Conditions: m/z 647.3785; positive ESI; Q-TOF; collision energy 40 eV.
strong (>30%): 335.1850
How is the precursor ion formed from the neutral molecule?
[2M+Na]+
What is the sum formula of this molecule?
C18H24N4O
MS2 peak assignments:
335.1850 C18H24N4NaO+
What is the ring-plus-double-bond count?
9
